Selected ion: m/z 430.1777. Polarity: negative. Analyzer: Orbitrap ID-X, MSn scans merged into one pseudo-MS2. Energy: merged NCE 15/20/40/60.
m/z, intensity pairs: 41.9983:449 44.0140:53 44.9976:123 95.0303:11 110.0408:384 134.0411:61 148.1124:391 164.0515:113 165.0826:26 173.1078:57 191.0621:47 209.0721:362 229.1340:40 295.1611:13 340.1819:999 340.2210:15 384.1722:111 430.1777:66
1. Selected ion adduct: [M+HCOO]-
2. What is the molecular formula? C21H24FN3O3
3. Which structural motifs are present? urea, carbamate, benzene ring, aryl fluoride
4. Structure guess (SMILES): CC(C)(C)c1ccc(NC(=O)NCC2CN(c3ccc(F)cc3)C(=O)O2)cc1
